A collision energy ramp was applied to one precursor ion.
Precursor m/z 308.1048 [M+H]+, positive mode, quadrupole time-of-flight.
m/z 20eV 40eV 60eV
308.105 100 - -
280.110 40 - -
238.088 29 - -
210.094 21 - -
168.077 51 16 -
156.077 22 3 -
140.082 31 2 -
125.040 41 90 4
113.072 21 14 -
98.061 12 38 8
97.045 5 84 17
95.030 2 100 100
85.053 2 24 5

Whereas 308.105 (C14H15FN3O4+) is the most intense fragment under gentle conditions, 95.030 (C6H4F+) prevails under harsh ones.
Interpreted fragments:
280.110 C13H15FN3O3+, 238.088 C12H13FNO3+, 210.094 C11H13FNO2+, 168.077 C7H10N3O2+, 156.077 C6H10N3O2+, 125.040 C7H6FO+, 113.072 C5H9N2O+, 98.061 C5H8NO+
Which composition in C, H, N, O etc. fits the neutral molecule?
C14H14FN3O4
Structure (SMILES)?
O=C(COc1ccc(F)cc1)N1CCOC(c2ncon2)C1
